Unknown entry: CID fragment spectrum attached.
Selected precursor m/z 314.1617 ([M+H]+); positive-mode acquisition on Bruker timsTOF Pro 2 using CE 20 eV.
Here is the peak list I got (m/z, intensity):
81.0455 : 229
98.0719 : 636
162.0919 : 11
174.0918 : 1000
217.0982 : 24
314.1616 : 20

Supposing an [M+H]+ ion, M works out to 314.1617 - 1.0073 = 313.1544 Da.
My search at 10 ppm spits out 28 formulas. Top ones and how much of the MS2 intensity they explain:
C11H22F3N5S -1.2 ppm, 100%
C16H19N5O2 +1.8 ppm, 100%
C11H20ClN9 +4.5 ppm, 100%
C11H17F2N9 -9.8 ppm, 100%
Candidates C16H19N5O2 and C11H20ClN9 share identical fragment coverage; final call C16H19N5O2 (+1.8 ppm, RDBE 10).
Formulas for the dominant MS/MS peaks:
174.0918 C11H12NO+, loss of C5H8N4O
98.0719 C4H8N3+, loss of C12H12N2O2
81.0455 C4H5N2+, loss of C12H15N3O2
Fragment-to-structure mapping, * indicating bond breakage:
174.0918 *Cc1ccc(N2CCCC2=O)cc1
98.0719 *NCc1cc[nH]n1
81.0455 *Cc1cc[nH]n1
Assigned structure O=C(NCc1ccc(N2CCCC2=O)cc1)NCc1cc[nH]n1; molecular formula C16H19N5O2.
A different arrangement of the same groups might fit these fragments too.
